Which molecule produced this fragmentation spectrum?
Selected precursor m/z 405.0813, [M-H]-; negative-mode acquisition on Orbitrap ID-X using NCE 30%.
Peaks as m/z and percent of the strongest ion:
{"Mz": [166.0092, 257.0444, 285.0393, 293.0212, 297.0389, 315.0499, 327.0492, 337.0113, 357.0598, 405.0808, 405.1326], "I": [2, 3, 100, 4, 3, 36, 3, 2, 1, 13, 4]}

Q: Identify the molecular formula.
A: C19H18O10
Q: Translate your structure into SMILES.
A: O=c1c2cc(O)ccc2oc2c(C3OC(CO)C(O)C(O)C3O)c(O)cc(O)c12
Q: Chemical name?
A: Lancerin
